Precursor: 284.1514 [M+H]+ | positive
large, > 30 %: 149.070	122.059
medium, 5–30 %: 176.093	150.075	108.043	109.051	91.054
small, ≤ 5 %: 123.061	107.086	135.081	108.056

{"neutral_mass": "283.1433", "formula": "C15H17N5O", "precursor_ion": "C15H18N5O+", "fragments": "176.093 C8H10N5+; 107.086 C8H11+; 91.054 C7H7+", "smiles": "Cc1ccc(OCCNc2cc(C)nc3ncnn23)cc1", "name": "5-methyl-N-[2-(4-methylphenoxy)ethyl]-[1,2,4]triazolo[1,5-a]pyrimidin-7-amine", "instrument": "Bruker timsTOF Pro 2", "collision_energy": "40 eV", "ccs": "168.1"}
